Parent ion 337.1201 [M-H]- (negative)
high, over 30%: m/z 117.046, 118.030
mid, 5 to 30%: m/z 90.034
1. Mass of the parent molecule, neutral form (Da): 338.1267
2. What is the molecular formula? C19H18N2O4
3. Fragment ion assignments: 118.030 C7H4NO-; 90.034 C6H4N-
4. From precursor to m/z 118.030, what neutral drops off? C12H13NO3
5. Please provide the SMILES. C(Oc1ccc(C#N)cc1)C(=O)NC(CC(=O)O)c1ccc(C)cc1
6. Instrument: Bruker timsTOF Pro 2
7. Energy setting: 60 eV
8. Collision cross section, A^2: 182.7
